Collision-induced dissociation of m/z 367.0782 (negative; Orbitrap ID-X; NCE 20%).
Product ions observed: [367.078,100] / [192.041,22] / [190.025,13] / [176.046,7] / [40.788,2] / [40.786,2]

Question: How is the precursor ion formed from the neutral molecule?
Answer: [M-H]-
Question: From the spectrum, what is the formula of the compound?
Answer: C16H12N6O5
Question: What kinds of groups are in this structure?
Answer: nitro; benzene ring; imidazole
Question: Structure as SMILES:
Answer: O=[N+]([O-])c1ccc2nc(COCc3nc4ccc([N+](=O)[O-])cc4[nH]3)[nH]c2c1
